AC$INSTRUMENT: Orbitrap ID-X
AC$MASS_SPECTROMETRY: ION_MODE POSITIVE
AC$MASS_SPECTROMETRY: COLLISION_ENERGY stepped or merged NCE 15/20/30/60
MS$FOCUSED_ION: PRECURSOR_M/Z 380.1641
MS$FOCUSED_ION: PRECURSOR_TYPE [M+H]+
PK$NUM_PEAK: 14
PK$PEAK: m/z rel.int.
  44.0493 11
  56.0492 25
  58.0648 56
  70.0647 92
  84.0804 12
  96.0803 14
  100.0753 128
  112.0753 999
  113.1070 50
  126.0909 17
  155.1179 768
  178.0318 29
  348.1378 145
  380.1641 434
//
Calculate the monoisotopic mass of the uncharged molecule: 379.1566. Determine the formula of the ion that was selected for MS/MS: C18H26N3O4S+. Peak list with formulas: 348.1378 C17H22N3O3S+; 155.1179 C8H15N2O+; 112.0753 C6H10NO+; 100.0753 C5H10NO+; 70.0647 C4H8N+. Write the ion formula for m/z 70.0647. C4H8N+. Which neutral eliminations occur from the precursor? CH4O (methanol) to 348.1378. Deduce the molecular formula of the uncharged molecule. C18H25N3O4S. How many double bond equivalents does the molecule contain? 8. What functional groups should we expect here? ester, amide, methoxy, tertiary amine, thiophene. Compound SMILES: COC(=O)c1c(NC(=O)CN2CCCN(C(C)=O)CC2)sc2c1CCC2.
